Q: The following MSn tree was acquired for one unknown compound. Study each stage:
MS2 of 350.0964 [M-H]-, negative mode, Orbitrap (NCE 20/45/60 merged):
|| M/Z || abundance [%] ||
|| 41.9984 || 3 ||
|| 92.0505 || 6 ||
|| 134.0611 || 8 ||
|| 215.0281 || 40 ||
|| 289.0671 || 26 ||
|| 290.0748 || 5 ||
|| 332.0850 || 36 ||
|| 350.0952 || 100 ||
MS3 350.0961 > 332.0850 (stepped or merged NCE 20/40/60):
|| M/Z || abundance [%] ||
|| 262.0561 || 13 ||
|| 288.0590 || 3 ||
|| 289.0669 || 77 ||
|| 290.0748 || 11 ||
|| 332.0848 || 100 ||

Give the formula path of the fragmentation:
C19H16N3O2S- -(H2O)-> C19H14N3OS-
- Molecular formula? C19H17N3O2S
- Tentative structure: CC(=O)Nc1ccc(C(=O)Nc2cc(-c3cccs3)ccc2N)cc1
- Structure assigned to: 4-(Acetylamino)-N-[2-amino-5-(2-thienyl)phenyl]benzamide
